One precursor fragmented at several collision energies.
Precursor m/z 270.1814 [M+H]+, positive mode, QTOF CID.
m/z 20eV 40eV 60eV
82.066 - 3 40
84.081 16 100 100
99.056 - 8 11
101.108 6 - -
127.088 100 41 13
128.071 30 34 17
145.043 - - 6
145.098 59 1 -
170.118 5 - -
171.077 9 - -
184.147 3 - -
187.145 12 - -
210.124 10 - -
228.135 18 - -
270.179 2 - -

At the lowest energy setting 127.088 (C6H11N2O+) is the base peak; at the highest, 84.081 (C5H10N+) is.
Q: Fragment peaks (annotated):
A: 228.135 C10H18N3O3+, 187.145 C9H19N2O2+, 145.098 C6H13N2O2+, 128.071 C6H10NO2+, 127.088 C6H11N2O+, 99.056 C4H7N2O+, 84.081 C5H10N+, 82.066 C5H8N+
Q: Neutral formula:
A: C13H23N3O3
Q: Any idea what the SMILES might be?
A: CC(C)OC(=O)N1CCC(NC(=O)NC2CC2)CC1
